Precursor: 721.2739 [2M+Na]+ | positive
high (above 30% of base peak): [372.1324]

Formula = C20H19N3O3
Rdbe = 13
Instrument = Bruker timsTOF Pro 2
Collision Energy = stepped 20/40/60 eV
Ccs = 256.8
